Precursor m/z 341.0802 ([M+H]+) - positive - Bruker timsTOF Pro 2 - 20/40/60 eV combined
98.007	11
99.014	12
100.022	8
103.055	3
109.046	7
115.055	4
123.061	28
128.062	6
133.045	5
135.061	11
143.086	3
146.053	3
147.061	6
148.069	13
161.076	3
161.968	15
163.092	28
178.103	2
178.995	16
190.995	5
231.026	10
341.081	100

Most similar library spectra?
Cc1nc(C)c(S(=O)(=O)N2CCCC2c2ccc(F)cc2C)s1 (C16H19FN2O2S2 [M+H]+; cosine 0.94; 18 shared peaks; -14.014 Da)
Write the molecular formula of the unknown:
C15H17FN2O2S2
Identify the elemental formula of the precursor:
C15H18FN2O2S2+
Exercise: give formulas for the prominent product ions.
163.092 C11H12F+, 161.968 C4H4NO2S2+, 123.061 C8H8F+
Diagnostic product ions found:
109.046 = fluorobenzyl
Please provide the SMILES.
Cc1ncc(S(=O)(=O)N2CCCC2c2ccc(F)cc2C)s1
